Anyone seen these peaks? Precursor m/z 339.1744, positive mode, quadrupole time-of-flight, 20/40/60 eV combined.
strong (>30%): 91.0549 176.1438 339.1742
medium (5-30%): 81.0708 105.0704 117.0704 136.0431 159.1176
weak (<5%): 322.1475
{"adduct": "[M+H]+", "neutral_mass": "338.1664", "precursor_ion": "C17H27N2O3S+", "fragments": "176.1438 C12H18N+; 117.0704 C9H9+; 91.0549 C7H7+", "formula": "C17H26N2O3S", "rdbe": "6", "groups": "amide; sulfone; primary amine; benzene ring; piperidine", "smiles": "CC1(c2ccccc2)CCCN(C(=O)C(N)CCS(C)(=O)=O)C1", "name": "2-amino-4-methanesulfonyl-1-(3-methyl-3-phenylpiperidin-1-yl)butan-1-one"}
